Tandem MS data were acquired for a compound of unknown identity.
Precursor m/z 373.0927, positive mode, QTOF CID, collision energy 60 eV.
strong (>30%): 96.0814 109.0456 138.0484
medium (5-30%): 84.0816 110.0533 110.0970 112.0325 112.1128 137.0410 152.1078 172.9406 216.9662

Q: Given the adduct [M+H]+, what is the neutral mass? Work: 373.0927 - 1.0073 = 372.0854 Da.
The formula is C16H22BrFN2O2 (+1.5 ppm, RDBE 6).
Main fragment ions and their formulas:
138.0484 C8H7FO+, loss of C8H16BrN2O
112.1128 C7H14N+, loss of C9H9BrFNO2
110.0533 C7H7F+, loss of C9H16BrN2O2
109.0456 C7H6F+, loss of C9H17BrN2O2; fluorobenzyl
96.0814 C6H10N+, loss of C10H13BrFNO2
For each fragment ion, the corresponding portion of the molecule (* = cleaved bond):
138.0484 *c1cc(F)ccc1OC(*)C
Output: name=1-[3-(1-aminoethyl)piperidin-1-yl]-2-(2-bromo-4-fluorophenoxy)propan-1-one; formula=C16H22BrFN2O2; smiles=CC(Oc1ccc(F)cc1Br)C(=O)N1CCCC(C(C)N)C1
